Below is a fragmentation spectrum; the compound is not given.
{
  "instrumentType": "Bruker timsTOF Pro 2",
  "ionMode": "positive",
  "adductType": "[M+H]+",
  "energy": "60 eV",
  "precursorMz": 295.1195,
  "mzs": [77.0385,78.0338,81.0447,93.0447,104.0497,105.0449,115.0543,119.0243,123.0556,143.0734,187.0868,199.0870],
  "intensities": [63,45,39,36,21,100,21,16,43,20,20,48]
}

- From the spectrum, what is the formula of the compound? C16H14N4O2
- Please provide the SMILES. O=C(Cn1cccn1)Nc1ccnc(Oc2ccccc2)c1
